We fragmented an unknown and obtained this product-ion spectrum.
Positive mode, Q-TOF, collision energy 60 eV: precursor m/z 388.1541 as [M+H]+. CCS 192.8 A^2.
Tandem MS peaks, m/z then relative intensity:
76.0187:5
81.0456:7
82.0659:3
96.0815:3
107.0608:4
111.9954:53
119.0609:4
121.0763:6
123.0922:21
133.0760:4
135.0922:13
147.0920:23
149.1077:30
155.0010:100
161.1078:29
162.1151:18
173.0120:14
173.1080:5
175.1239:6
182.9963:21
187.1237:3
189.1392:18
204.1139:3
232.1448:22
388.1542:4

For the [M+H]+ case the neutral comes to 388.1541 - 1.0073 = 387.1468 Da.
Accurate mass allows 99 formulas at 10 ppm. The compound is C19H22ClN5O2 (+1.6 ppm, 11 rings plus double bonds).
Observed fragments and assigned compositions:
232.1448 C13H18N3O+, loss of C6H5ClN2O
189.1392 C12H17N2+, loss of C7H6ClN3O2
182.9963 C7H4ClN2O2+, loss of C12H19N3
161.1078 C10H13N2+, loss of C9H10ClN3O2
155.0010 C6H4ClN2O+, loss of C13H19N3O
149.1077 C9H13N2+, loss of C10H10ClN3O2
147.0920 C9H11N2+, loss of C10H12ClN3O2
123.0922 C7H11N2+, loss of C12H12ClN3O2
111.9954 C5H3ClN+, loss of C14H20N4O2
Product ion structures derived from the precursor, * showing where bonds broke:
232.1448 *C(=O)N1CCC(c2ncc3n2CCCC3)CC1
189.1392 *CCC(CC*)c1ncc2n1CCCC2
182.9963 *C(=O)c1ncc(C(N)=O)cc1Cl
155.0010 *c1ncc(C(N)=O)cc1Cl
Taken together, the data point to NC(=O)c1cnc(C(=O)N2CCC(c3ncc4n3CCCC4)CC2)c(Cl)c1 (C19H22ClN5O2).
